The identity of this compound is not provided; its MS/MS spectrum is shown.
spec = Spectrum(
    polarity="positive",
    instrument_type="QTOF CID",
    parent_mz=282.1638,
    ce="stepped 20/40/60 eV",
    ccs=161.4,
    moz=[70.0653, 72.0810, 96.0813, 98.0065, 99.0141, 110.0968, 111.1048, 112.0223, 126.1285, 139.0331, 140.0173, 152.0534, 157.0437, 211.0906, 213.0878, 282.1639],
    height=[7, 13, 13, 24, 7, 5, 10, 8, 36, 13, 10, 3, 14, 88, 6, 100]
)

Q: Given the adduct [M+H]+, what is the neutral mass? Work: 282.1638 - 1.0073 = 281.1565 Da.
Note: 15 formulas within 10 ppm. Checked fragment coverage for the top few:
C14H23N3OS +1.2 ppm, 98%
C13H25ClFNO2 +2.6 ppm, 70%
C12H25FNO3P +3.3 ppm, 77%
C11H21F2N3O3 +5.1 ppm, 74%
No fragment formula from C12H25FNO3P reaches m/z 98.0065, yet C14H23N3OS explains it as C4H4NS+.
The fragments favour C14H23N3OS (+1.2 ppm; RDBE 5).
Formulas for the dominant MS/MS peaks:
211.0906 C10H15N2OS+, loss of pyrrolidine (C4H9N)
157.0437 C6H9N2OS+, loss of C8H15N
126.1285 C8H16N+, loss of C6H8N2OS
98.0065 C4H4NS+, loss of C10H20N2O
96.0813 C6H10N+, loss of C8H14N2OS
These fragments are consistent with N-[2-methyl-1-(pyrrolidin-1-yl)propan-2-yl]-3-(1,3-thiazol-5-yl)propanamide, C14H23N3OS (CC(C)(CN1CCCC1)NC(=O)CCc1cncs1).
